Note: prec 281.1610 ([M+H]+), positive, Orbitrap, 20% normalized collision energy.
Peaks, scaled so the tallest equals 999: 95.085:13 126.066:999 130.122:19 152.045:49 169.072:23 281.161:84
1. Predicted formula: C13H20N4O3
2. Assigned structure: COc1nccc(NC(=O)NC2CCOC(C)(C)C2)n1
